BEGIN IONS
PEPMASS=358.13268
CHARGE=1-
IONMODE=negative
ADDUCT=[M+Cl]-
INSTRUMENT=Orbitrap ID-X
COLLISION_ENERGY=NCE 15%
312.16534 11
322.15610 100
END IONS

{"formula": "C19H21N3O2", "fragments": "322.15610 C19H20N3O2-", "smiles": "CC(C)C(NC(=O)c1ccccc1)C(=O)NN=Cc1ccccc1"}
